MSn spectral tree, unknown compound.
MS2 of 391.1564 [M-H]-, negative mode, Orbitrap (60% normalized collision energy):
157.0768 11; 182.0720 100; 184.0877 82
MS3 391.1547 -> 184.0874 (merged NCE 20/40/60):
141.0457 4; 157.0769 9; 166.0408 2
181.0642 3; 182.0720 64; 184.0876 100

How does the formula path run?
C25H19N4O- -(C14H9NO)-> C11H10N3-
formula	C25H20N4O
smiles	C(=O)(Nc1cnc(C)nc1-c1ccccc1)NC1c2ccccc2-c2ccccc21
name	TrkA-IN-1
